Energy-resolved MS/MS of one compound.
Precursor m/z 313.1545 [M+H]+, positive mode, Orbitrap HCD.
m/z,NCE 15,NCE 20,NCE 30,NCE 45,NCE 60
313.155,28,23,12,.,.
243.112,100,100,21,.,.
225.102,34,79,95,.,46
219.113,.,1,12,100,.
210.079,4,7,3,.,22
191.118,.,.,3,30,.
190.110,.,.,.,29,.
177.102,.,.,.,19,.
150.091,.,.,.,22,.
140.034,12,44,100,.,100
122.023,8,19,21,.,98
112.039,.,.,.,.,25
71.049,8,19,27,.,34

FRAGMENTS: 243.112 C14H15N2O2+, 225.102 C14H13N2O+, 210.079 C13H10N2O+, 150.091 C9H12NO+, 122.023 C6H4NO2+, 71.049 C4H7O+
FORMULA: C18H20N2O3
SMILES: Cc1ccc(NC(=O)c2cccnc2OC2CCOC2)cc1C
